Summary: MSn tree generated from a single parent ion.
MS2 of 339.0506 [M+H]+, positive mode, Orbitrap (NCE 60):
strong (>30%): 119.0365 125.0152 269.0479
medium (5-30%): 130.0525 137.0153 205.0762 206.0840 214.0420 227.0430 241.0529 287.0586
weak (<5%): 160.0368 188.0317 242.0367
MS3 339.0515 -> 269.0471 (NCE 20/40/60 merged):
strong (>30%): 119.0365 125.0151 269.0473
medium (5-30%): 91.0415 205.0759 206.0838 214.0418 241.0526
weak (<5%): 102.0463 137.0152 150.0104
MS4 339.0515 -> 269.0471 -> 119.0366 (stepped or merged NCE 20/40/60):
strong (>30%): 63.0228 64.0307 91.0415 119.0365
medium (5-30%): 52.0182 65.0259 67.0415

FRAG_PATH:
C16H11ClF3N2O+ -(CHF3)-> C15H10ClN2O+
FORMULA	C16H10ClF3N2O
SMILES	O=C(c1nc(Cc2ccc(Cl)cc2)n2ccccc12)C(F)(F)F
